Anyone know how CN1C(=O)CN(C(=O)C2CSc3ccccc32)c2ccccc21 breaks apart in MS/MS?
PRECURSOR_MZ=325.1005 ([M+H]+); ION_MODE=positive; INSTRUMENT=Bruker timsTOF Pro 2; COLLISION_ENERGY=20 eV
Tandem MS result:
# m/z (Th),rel_int,Ion
135.027,468,C8H7S+
137.023,29,
163.087,999,C9H11N2O+
325.101,28,C18H17N2O2S+
